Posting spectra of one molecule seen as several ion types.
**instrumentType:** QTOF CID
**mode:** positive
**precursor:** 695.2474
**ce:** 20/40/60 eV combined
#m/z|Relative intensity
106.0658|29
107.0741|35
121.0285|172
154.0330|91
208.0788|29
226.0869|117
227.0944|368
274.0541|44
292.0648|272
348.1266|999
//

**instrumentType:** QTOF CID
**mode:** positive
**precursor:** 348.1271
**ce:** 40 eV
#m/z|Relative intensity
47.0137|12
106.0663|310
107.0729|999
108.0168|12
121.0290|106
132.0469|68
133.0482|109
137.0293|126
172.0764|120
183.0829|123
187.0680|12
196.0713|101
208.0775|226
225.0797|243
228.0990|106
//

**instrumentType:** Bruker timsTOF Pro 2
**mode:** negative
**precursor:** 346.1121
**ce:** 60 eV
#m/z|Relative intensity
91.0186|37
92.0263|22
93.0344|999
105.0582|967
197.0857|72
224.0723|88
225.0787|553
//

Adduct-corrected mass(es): 347.1201 from 695.2474 as [2M+H]+; 347.1198 from 348.1271 as [M+H]+; 347.1194 from 346.1121 as [M-H]-.
FORMULA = C18H21NO4S
FRAGMENTS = from the [M+H]+ precursor, 225.0797 C14H11NO2+; 208.0775 C11H14NOS+; 183.0829 C10H15OS+; 107.0729 C7H9N+; 106.0663 C7H8N+
SMILES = CC(C)(C)S(=O)(=O)Cc1cccc(NC(=O)c2ccccc2O)c1
NAME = 2-hydroxy-N-{3-[(2-methylpropane-2-sulfonyl)methyl]phenyl}benzamide
